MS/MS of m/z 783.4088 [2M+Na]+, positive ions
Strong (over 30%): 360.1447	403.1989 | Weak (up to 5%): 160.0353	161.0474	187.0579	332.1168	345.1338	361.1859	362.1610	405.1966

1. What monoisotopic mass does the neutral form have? 380.2100
2. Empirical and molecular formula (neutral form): C23H28N2O3
3. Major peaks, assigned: 403.1989 C23H28N2NaO3+
4. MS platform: Bruker timsTOF Pro 2
5. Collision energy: 60 eV
6. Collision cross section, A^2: 273.2
